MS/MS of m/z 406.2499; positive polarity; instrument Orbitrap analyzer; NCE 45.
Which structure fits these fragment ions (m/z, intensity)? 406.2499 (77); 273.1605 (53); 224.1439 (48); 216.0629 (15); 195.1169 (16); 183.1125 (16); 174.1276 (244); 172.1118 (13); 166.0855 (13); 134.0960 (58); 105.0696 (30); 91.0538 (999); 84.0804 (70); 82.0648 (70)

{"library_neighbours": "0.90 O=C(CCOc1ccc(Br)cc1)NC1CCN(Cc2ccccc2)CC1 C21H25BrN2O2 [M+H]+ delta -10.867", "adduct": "[M+H]+", "candidate_formulas": "C22H32FN3O3 (-0.4 ppm), C12H30F3N9O3 (+0.6 ppm), C25H31N3O2 (+2.5 ppm), C17H35F4N3OS (-2.6 ppm), C15H29F2N9O2 (+3.4 ppm); 26 CHNOPSFCl formulas within 5 ppm", "formula": "C25H31N3O2", "precursor_ion": "C25H32N3O2+", "diagnostic_ions": "91.0538 = benzyl/tropylium, 84.0804 = tetrahydropyridinium (piperidine type)", "groups": "amide, lactam, tertiary amine, benzene ring, piperidine", "smiles": "O=C(NC1CCN(Cc2ccccc2)CC1)C1CC(=O)N(CCc2ccccc2)C1", "name": "N-(1-BENZYLPIPERIDIN-4-YL)-5-OXO-1-(2-PHENYLETHYL)PYRROLIDINE-3-CARBOXAMIDE"}
